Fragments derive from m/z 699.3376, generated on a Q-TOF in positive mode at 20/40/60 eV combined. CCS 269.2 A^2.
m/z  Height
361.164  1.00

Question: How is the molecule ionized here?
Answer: [2M+Na]+
Question: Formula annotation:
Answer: C19H22N4O2
Question: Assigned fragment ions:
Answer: 361.164 C19H22N4NaO2+
